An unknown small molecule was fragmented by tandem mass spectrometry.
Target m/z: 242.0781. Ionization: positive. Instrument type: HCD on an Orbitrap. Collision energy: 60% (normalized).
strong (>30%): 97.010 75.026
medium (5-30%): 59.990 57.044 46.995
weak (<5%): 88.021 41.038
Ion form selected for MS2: [M+H]+
Elemental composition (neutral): C10H15N3S2
Please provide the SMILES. CCSC1=NCN(Cc2cccs2)CN1
